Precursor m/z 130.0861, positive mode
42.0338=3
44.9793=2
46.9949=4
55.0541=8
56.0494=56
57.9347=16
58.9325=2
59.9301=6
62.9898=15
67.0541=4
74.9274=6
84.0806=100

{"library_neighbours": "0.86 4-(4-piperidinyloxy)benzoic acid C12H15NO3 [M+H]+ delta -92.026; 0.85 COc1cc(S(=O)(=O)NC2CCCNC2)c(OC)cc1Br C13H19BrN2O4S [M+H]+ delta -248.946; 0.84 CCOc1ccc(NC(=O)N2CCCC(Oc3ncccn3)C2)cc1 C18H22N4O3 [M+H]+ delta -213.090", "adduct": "[M+H]+", "formula": "C6H11NO2", "fragments": "84.0806 C5H10N+; 67.0541 C5H7+; 56.0494 C3H6N+; 55.0541 C4H7+; 42.0338 C2H4N+", "name": "L-pipecolate", "smiles": "O=C(O)C1CCCCN1", "reported_from": "Phaseolus vulgaris, Lunaria annua and 3 more", "instrument": "Orbitrap ID-X", "collision_energy": "NCE 60"}
